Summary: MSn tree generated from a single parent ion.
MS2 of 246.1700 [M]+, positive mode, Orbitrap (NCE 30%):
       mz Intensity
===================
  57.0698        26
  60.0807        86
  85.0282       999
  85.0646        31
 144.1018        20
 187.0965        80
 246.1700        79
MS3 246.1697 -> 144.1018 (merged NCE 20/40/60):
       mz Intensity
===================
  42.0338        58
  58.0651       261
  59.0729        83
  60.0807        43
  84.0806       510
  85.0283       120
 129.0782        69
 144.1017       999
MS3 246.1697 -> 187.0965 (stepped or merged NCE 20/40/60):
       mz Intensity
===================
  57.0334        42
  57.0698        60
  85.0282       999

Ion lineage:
C12H24NO4+ -(C5H10O2)-> C7H14NO2+
C12H24NO4+ -(C3H9N)-> C9H15O4+
Neutral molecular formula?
C12H24NO4+
Is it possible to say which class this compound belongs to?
Quaternary ammonium salts
Name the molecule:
isovaleryl-l-carnitine
Proposed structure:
CC(C)CC(=O)OC(CC(=O)O)C[N+](C)(C)C
Natural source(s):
Panax ginseng
